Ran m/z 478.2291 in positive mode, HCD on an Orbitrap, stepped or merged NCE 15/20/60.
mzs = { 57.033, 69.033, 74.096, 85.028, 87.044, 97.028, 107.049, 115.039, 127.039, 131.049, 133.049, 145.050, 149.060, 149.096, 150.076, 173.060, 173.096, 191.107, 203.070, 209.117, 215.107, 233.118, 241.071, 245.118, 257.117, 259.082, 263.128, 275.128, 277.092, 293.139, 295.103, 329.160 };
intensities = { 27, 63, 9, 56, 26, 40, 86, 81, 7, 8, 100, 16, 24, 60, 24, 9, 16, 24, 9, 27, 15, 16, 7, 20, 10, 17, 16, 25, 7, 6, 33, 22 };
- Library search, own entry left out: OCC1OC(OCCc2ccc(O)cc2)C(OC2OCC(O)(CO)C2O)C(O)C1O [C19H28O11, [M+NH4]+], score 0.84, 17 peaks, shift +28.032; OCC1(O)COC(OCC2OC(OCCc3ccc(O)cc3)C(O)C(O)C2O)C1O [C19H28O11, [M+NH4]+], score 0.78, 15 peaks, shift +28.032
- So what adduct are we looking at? [M+NH4]+
- So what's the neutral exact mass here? 460.1945
- Formula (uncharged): C21H32O11
- Precursor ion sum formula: C21H36NO11+
- Fragment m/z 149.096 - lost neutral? C11H23NO10
- Any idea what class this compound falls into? Fatty Acyls / Fatty acyl glycosides
- Biosynthetic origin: Shikimates and Phenylpropanoids / Phenylethanoids (C6-C2)
- Proposed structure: CC(CCc1ccc(O)cc1)OC1OC(COC2OCC(O)(CO)C2O)C(O)C(O)C1O
- Reference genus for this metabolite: Betula
